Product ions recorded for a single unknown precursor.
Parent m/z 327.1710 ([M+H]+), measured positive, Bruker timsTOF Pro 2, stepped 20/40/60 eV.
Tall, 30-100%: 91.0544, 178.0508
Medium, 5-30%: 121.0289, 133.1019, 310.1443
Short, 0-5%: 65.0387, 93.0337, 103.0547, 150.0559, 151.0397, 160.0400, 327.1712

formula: C19H22N2O3
smiles: O(CC(=O)NC(C)CCc1ccccc1)c1ccccc1C(N)=O
